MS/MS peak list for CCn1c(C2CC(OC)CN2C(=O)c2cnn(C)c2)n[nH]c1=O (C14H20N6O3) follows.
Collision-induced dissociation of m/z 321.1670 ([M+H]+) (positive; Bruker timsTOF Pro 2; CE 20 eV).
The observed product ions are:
100.0761 : 12% [C5H10NO+] | 109.0401 : 48% [C5H5N2O+] |
164.0825 : 12% [C8H10N3O+] | 182.0933 : 3% [C8H12N3O2+] |
208.1089 : 11% [C10H14N3O2+] | 222.0993 : 34% |
321.1677 : 100% [C14H21N6O3+]
